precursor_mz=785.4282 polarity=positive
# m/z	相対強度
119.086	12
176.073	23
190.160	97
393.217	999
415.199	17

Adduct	[2M+H]+
Formula	C24H28N2O3
Smiles	CCc1ccc(C2CCCN(C(=O)Cc3ccc(N4CCOC4=O)cc3)C2)cc1
Instrument	Bruker timsTOF Pro 2
Collision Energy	stepped 20/40/60 eV
Ccs	284.1
